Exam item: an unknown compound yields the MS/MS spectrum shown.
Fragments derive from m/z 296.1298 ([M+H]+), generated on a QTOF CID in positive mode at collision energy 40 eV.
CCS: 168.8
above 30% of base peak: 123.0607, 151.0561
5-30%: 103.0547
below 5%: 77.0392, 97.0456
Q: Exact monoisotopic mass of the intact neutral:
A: 295.1220
Q: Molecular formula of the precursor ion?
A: C15H19FNO4+
Q: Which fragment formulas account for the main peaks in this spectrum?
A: 151.0561 C9H8FO+; 123.0607 C8H8F+; 103.0547 C8H7+
Q: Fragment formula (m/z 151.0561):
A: C9H8FO+
Q: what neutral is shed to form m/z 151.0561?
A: C6H11NO3
Q: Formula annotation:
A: C15H18FNO4
Q: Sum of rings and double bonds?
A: 7
Q: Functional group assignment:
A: carboxylic acid, amide, alcohol, benzene ring, piperidine, aryl fluoride
Q: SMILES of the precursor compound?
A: O=C(O)C1(O)CCN(C(=O)c2cc(C)c(F)c(C)c2)CC1
